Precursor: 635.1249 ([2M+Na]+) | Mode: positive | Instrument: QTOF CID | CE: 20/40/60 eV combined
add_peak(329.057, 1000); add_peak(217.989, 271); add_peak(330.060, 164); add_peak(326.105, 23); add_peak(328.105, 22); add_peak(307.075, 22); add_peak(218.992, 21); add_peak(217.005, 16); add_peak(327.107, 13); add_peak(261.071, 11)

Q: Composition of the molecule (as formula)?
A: C14H14N2O4S
Q: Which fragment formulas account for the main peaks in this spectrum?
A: 329.057 C14H14N2NaO4S+
Q: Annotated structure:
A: O=C(NC1(C(=O)O)CCCC1)c1ncoc1-c1cccs1
